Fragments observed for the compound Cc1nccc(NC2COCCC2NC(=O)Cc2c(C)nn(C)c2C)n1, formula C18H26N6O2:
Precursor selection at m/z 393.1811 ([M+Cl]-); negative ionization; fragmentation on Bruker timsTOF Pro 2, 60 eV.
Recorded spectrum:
# tall, above 30% of base peak
108.056 [C5H6N3-], 134.074, 207.126 [C10H15N4O-]
# medium, 5-30%
122.074, 132.056 [C7H6N3-], 160.088 [C9H10N3-], 207.119
CCS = 195.7
